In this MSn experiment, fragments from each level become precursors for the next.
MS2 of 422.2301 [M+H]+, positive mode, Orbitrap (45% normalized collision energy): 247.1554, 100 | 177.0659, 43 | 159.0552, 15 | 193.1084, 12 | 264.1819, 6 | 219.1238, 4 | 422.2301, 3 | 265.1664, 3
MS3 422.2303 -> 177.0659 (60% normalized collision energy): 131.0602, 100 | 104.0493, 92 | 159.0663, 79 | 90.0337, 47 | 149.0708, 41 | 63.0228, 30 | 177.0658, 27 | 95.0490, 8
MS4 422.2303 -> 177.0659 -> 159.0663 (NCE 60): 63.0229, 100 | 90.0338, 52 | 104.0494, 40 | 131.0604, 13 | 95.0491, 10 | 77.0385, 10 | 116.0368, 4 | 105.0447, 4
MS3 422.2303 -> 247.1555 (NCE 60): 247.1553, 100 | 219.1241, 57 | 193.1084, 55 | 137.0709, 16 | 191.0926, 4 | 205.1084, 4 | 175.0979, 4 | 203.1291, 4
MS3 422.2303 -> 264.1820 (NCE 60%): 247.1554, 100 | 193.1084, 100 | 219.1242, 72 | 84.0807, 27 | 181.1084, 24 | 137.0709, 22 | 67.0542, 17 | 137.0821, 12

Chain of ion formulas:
C22H28N7O2+ -(C9H9N3O)-> C13H19N4O+
C22H28N7O2+ -(C9H6N2O)-> C13H22N5O+
formula: C22H27N7O2
smiles: Cc1nc2c(C(=O)NC3CCCN(c4cc(N5CCOCC5)ncn4)C3)cccc2[nH]1
